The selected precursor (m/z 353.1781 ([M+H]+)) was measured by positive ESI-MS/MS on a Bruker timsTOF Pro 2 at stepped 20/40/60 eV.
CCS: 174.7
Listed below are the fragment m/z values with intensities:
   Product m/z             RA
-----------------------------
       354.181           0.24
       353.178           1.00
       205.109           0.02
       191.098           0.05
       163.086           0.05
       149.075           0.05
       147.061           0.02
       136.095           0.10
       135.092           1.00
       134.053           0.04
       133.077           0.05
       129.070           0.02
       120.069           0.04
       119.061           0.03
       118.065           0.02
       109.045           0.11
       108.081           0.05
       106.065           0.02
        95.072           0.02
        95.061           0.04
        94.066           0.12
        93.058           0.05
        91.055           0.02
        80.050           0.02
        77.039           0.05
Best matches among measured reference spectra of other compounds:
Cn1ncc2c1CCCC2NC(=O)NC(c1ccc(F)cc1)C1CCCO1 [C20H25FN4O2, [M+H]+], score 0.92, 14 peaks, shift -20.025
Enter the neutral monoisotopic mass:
352.1699
Which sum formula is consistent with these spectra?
C20H21FN4O
Elucidated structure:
c1(C2(c3noc(C4CCc5cnn(C)c5C4)n3)CC2)cc(F)ccc1C
Name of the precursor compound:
6-{3-[1-(5-fluoro-2-methylphenyl)cyclopropyl]-1,2,4-oxadiazol-5-yl}-1-methyl-4,5,6,7-tetrahydro-1H-indazole
